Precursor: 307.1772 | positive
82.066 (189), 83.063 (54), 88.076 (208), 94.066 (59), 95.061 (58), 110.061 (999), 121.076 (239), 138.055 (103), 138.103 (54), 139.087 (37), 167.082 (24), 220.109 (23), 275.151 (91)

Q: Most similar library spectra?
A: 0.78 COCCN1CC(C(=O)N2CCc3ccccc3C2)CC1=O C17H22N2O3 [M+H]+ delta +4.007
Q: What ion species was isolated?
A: [M+H]+
Q: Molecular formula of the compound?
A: C15H22N4O3
Q: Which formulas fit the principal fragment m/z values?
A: 138.055 C7H8NO2+, 121.076 C7H9N2+, 110.061 C6H8NO+, 88.076 C4H10NO+, 82.066 C5H8N+
Q: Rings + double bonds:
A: 7
Q: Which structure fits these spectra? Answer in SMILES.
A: COCCN1CC(C(=O)N2CC(n3cc(C)cn3)C2)CC1=O
Q: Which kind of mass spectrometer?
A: Bruker timsTOF Pro 2
Q: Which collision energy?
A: 40 eV
Q: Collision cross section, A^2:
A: 173.5
